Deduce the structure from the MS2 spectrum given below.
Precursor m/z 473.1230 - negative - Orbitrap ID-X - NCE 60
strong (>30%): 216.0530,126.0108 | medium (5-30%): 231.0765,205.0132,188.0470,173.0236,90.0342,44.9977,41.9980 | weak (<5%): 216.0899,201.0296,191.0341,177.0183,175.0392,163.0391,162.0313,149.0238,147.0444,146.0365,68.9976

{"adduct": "[M+HCOO]-", "precursor_ion": "C22H22ClN4O6-", "fragments": "231.0765 C12H11N2O3-, 146.0365 C7H4N3O-, 90.0342 C6H4N-, 41.9980 CNO-", "formula": "C21H21ClN4O4", "groups": "methoxy; urea; benzene ring; aryl chloride", "smiles": "COc1ccc(-c2ccc(=O)n(CCNC(=O)Nc3ccccc3Cl)n2)cc1OC"}
